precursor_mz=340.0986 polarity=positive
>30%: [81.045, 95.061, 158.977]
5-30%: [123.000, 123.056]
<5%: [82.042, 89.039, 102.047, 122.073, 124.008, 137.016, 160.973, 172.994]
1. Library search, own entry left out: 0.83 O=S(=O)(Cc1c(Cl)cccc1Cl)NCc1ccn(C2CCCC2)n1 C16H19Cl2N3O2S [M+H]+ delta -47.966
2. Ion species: [M+H]+
3. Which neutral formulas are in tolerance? C13H20Cl2FN3O2 (-1.0 ppm), C13H18N5O2PS (-1.6 ppm), C16H19Cl2N3O (+2.4 ppm); 81 CHNOPSFCl formulas within 10 ppm
4. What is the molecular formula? C16H19Cl2N3O
5. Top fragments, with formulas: 158.977 C7H5Cl2+, 123.056 C6H7N2O+, 123.000 C7H4Cl+, 95.061 C5H7N2+, 81.045 C4H5N2+
6. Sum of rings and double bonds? 8
7. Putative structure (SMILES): CC(C)(Cc1ccc(Cl)cc1Cl)NC(=O)CCc1c[nH]cn1
8. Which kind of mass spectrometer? Bruker timsTOF Pro 2
9. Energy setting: 60 eV
10. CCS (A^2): 177.1
